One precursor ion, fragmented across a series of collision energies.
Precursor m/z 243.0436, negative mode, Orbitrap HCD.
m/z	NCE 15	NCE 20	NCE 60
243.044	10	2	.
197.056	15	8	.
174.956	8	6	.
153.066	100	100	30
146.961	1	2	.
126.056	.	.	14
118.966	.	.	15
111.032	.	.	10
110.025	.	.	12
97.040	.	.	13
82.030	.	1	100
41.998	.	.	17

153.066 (C7H9N2O2-) dominates at low energy and 82.030 (C4H4NO-) at high energy.
1. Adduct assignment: [M-H]-
2. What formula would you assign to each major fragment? 197.056 C8H9N2O4-; 153.066 C7H9N2O2-; 126.056 C6H8NO2-; 111.032 C5H5NO2-; 110.025 C5H4NO2-; 97.040 C4H5N2O-; 82.030 C4H4NO-; 41.998 CNO-
3. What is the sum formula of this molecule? C9H12N2O4S
4. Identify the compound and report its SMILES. O=C1CCC(C(=O)N2CSCC2C(=O)O)N1
5. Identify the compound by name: Pidotimod
